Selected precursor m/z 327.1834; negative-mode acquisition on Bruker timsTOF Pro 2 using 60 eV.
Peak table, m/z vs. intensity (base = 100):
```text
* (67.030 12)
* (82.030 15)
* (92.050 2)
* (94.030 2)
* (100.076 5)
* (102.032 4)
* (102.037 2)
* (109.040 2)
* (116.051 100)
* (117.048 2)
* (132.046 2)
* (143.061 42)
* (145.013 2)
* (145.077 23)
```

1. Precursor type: [M-H]-
2. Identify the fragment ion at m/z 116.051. C8H6N-
3. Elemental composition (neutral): C18H24N4O2
4. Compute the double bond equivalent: 9
5. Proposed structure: c1cccc(-n2cccn2)c1CNC(=O)CCNC(=O)C(C)(C)C
